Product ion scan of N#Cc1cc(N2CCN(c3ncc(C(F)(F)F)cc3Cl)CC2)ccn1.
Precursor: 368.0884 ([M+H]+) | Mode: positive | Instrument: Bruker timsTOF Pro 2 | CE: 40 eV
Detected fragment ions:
105.0455|10 (C6H5N2+);118.0534|33;146.0721|66 (C8H8N3+);179.9830|8 (C6H2ClF3N+);213.0642|5 (C10H8F3N2+);223.0253|22 (C8H7ClF3N2+);234.0175|5;249.0411|100 (C10H9ClF3N2+);348.0832|15 (C16H13ClF2N5+);368.0902|25 (C16H14ClF3N5+)
Collision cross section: 187.5
